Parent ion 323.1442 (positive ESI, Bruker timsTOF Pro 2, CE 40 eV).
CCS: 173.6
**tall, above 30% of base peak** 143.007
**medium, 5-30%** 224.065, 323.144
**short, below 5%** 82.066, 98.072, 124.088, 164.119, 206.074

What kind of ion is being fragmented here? [M+H]+
Neutral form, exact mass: 322.1361
Based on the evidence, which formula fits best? C16H20ClFN4
Interpreted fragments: 224.065 C12H12ClFN+, 143.007 C7H5ClF+, 98.072 C4H8N3+
Rings/DBs: 8
Molecular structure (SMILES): CCn1cnnc1C1CCN(Cc2ccc(Cl)cc2F)CC1
